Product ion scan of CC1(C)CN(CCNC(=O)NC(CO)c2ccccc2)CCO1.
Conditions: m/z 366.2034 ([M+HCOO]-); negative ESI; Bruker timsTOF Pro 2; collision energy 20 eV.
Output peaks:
[118.066, 35%] [290.187, 100%] [302.188, 43%] [320.198, 22%] [366.203, 24%]
CCS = 191.1
